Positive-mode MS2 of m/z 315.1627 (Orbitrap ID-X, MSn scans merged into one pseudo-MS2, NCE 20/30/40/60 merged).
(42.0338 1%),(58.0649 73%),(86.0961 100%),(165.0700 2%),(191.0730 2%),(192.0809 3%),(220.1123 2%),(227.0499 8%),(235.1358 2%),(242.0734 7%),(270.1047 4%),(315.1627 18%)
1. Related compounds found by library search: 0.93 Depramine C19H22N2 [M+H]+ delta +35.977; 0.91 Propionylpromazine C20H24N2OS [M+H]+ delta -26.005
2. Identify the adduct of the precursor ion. [M+H]+
3. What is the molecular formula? C19H23ClN2
4. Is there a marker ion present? 58.0649 = dimethyliminium
5. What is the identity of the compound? clomipramine
6. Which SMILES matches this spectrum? CN(C)CCCN1c2ccccc2CCc2ccc(Cl)cc21
